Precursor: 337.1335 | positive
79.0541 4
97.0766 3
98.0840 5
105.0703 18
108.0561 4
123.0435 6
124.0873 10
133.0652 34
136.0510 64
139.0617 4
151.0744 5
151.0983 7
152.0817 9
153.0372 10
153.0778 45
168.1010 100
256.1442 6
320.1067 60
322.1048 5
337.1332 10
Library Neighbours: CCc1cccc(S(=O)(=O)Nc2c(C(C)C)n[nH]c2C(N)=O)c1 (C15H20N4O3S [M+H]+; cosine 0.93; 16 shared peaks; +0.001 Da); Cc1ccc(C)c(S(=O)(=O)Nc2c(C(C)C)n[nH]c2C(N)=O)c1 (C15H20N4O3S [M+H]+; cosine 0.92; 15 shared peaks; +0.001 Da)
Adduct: [M+H]+
Candidate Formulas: C23H16N2O (-0.1 ppm), C15H20N4O3S (+1.8 ppm), C10H15F3N8O2 (-2.3 ppm), C13H17FN8S (-5.6 ppm), C22H21ClO (-5.6 ppm); 66 CHNOPSFCl formulas within 10 ppm
Formula: C15H20N4O3S
Fragments: 320.1067 C15H18N3O3S+; 153.0778 C6H9N4O+; 136.0510 C6H6N3O+; 124.0873 C6H10N3+; 105.0703 C8H9+
Name: 4-(3,4-dimethylbenzenesulfonamido)-3-(propan-2-yl)-1H-pyrazole-5-carboxamide
Smiles: Cc1ccc(S(=O)(=O)Nc2c(C(C)C)n[nH]c2C(N)=O)cc1C
Instrument: Bruker timsTOF Pro 2
Collision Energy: 20/40/60 eV combined
Ccs: 173.6
